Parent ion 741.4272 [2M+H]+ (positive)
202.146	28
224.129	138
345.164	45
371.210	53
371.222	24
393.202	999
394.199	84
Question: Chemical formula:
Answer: C18H30N2O6
Question: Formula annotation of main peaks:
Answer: 224.129 C12H18NO3+
Question: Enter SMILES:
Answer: CCOC(=O)C1(COC)CCN(C(=O)NC2CCC(C(=O)O)CC2)CC1
Question: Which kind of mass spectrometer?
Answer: Bruker timsTOF Pro 2
Question: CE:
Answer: 40 eV
Question: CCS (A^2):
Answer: 268.8
